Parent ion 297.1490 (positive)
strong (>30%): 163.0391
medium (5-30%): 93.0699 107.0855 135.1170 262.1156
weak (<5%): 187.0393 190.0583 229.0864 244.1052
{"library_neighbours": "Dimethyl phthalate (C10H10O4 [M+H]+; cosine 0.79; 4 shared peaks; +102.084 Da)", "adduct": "[M+H-H2O]+", "formula": "C19H22O4", "fragments": "229.0864 C14H13O3+, 163.0391 C9H7O3+, 135.1170 C10H15+, 107.0855 C8H11+, 93.0699 C7H9+", "class": "Prenol lipids / Terpene lactones", "name": "Anisocoumarin h", "smiles": "CC(C)=CC(O)CC(C)=CCOc1ccc2ccc(=O)oc2c1", "main_family": "Rutaceae", "instrument": "Orbitrap ID-X", "collision_energy": "NCE 20%"}
